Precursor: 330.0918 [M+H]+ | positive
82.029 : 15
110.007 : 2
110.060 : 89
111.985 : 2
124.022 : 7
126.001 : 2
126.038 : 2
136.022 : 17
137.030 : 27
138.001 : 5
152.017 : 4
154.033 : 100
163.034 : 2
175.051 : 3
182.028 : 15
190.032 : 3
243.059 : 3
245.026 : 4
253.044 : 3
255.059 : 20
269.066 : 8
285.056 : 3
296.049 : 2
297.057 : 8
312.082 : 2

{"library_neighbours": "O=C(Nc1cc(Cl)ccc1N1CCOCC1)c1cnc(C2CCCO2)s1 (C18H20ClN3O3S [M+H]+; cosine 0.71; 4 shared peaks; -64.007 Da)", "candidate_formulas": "C13H14ClF2N5O (-2.9 ppm), C16H15N3O3S (+3.4 ppm), C13H19ClF3NOS (+5.2 ppm), C13H11N7O4 (-8.3 ppm); 71 CHNOPSFCl formulas within 10 ppm", "formula": "C16H15N3O3S", "fragments": "154.033 C7H8NOS+, 137.030 C7H7NS+, 136.022 C7H6NS+", "smiles": "COc1ccccc1-c1noc(-c2cnc(C3CCCO3)s2)n1", "instrument": "Bruker timsTOF Pro 2", "collision_energy": "40 eV", "ccs": "175.0"}
